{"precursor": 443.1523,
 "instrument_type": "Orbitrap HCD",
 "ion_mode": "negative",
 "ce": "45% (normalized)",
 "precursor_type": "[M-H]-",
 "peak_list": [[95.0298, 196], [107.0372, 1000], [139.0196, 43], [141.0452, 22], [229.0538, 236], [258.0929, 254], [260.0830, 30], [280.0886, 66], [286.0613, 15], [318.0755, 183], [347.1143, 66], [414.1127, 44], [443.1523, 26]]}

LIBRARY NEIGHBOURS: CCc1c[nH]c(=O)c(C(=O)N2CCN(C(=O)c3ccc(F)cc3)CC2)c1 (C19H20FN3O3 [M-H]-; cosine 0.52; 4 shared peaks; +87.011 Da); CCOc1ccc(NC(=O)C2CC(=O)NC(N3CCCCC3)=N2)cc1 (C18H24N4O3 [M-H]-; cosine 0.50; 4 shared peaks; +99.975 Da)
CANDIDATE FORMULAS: C25H21FN4O3 (-0.4 ppm), C19H29ClN4O4S (-0.5 ppm), C24H28O6S (-2.4 ppm), C22H22F2N4O4 (-3.0 ppm), C12H26ClF5N8S (-3.2 ppm); 112 CHNOPSFCl formulas within 5 ppm
FORMULA: C25H21FN4O3
FRAGMENTS: 318.0755 C17H10N4O3-, 229.0538 C11H6FN4O-, 95.0298 C6H4F-
RDBE: 17
SMILES: CCOc1ccc(NC(=O)c2cnn(-c3ccccc3)c2NC(=O)c2ccccc2F)cc1
